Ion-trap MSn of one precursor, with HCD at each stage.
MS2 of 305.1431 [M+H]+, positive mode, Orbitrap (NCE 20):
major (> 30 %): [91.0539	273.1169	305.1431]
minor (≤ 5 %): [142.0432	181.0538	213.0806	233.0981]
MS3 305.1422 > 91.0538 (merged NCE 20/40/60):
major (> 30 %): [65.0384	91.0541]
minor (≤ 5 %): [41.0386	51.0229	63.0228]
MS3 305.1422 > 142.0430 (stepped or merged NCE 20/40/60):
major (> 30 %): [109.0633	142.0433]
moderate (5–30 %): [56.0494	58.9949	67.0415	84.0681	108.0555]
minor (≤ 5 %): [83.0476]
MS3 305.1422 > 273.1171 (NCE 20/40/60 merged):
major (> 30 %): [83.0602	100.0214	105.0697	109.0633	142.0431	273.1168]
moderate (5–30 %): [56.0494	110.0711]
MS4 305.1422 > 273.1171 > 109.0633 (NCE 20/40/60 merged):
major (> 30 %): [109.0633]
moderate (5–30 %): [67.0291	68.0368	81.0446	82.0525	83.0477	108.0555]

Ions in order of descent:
C15H21N4OS+ -(C8H14N4OS)-> C7H7+
C15H21N4OS+ -(C10H13NO)-> C5H8N3S+
C15H21N4OS+ -(CH4O)-> C14H17N4S+
Question: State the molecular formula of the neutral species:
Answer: C15H20N4OS
Question: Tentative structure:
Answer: c1ccccc1CN1CCN(c2nc(COC)ns2)CC1
